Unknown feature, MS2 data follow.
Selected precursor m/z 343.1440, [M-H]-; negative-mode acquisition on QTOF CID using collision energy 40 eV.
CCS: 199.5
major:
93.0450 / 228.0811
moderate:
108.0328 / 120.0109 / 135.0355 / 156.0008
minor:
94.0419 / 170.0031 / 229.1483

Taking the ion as [M-H]-, the neutral mass is 343.1440 + 1.0073 = 344.1513 Da.
10 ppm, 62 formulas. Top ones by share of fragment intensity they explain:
C15H17FN8O +1.0 ppm, 97%
C14H24N4O4S -1.6 ppm, 100%
C12H18F2N8O2 -2.3 ppm, 99%
C15H25N2O5P +3.4 ppm, 93%
C10H20N10O2S +6.2 ppm, 99%
On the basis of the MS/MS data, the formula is C14H24N4O4S (-1.6 ppm; 5 rings and double bonds).
Given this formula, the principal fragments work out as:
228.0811 C9H14N3O2S-, loss of C5H9NO2
156.0008 C5H4N2O2S-, loss of C9H19N2O2
120.0109 C3H6NO2S-, loss of C11H17N3O2
93.0450 C5H5N2-, loss of C9H18N2O4S
Fragments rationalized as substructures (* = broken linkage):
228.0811 *Nc1ccc(S(=O)(=O)NC(C)(C)C)cn1
93.0450 *Nc1ccc(*)cn1
Structure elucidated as CCC(CO)NC(=O)Nc1ccc(S(=O)(=O)NC(C)(C)C)cn1; its formula is C14H24N4O4S.
